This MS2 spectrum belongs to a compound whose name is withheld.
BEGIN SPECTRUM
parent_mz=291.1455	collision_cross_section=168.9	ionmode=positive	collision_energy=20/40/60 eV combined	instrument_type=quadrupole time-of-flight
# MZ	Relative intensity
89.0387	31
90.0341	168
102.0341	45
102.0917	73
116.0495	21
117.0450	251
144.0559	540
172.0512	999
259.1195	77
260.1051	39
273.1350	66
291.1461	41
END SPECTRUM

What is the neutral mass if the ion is [M+H]+? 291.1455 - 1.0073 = 290.1382 Da.
For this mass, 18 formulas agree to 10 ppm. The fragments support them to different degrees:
C14H18N4O3 +1.1 ppm, 100%
C10H22F3N2O2P +3.9 ppm, 54%
C8H19N8O2P +4.7 ppm, 61%
C12H15FN8 -7.4 ppm, 47%
C14H18F4N2 -8.2 ppm, 77%
Flag: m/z 259.1195 has no C14H18F4N2-derived formula; C14H18N4O3 gives C13H15N4O2+.
The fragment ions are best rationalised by C14H18N4O3 (delta +1.1 ppm, RDBE 8).
Consistent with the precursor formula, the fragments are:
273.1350 C14H17N4O2+, loss of water (H2O)
260.1051 C13H14N3O3+, loss of methylamine (CH5N)
259.1195 C13H15N4O2+, loss of methanol (CH4O)
172.0512 C9H6N3O+, loss of C5H13NO2
144.0559 C8H6N3+, loss of C6H13NO3
102.0917 C5H12NO+, loss of C9H7N3O2
102.0341 C7H4N+, loss of C7H15N3O3
89.0387 C7H5+, loss of C7H14N4O3
Structural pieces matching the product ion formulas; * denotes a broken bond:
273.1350 *C(COC)CN(C)C(=O)c1ccc(-c2ncn[nH]2)cc1
259.1195 *CC(O)CN(C)C(=O)c1ccc(-c2ncn[nH]2)cc1
172.0512 *C(=O)c1ccc(-c2ncn[nH]2)cc1
144.0559 *c1ccc(-c2ncn[nH]2)cc1
Correct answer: COCC(O)CN(C)C(=O)c1ccc(-c2ncn[nH]2)cc1 with formula C14H18N4O3
